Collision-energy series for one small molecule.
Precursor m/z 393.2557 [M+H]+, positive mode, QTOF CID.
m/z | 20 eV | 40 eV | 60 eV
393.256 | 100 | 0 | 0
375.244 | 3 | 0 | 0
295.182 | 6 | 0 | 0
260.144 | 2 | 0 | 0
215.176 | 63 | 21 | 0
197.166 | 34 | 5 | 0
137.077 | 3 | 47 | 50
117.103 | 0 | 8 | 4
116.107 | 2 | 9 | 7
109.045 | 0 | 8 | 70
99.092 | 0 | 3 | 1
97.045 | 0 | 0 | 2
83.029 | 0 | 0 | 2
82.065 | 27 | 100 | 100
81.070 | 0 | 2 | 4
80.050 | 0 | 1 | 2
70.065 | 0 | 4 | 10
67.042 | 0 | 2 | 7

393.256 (C22H34FN2O3+) rules the low-energy spectrum, and 82.065 (C5H8N+) rules the high-energy one.
Assign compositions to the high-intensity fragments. 215.176 C11H23N2O2+; 197.166 C11H21N2O+; 137.077 C9H10F+; 109.045 C7H6F+; 82.065 C5H8N+; 70.065 C4H8N+. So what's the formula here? C22H33FN2O3. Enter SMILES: C1(O)(CNC(=O)CCC(C)C)CCN(C(=O)CC(C)(C)c2ccc(F)cc2)C1.
